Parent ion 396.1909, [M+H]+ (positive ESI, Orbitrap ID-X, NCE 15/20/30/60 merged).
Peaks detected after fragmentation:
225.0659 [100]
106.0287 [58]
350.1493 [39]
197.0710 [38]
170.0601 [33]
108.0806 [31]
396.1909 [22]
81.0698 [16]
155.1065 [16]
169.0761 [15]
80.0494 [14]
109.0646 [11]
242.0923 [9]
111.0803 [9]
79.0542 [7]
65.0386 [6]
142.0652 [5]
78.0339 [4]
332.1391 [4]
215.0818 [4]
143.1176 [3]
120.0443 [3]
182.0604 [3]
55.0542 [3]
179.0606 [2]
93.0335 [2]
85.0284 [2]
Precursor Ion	C22H26N3O4+
Neutral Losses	C2H6O (ethanol) to 350.1493
Formula	C22H25N3O4
Groups	amide; benzene ring; pyridine
Smiles	CCOC1CC(NC(=O)c2cccc(NC(=O)c3cccnc3)c2)C12CCCO2
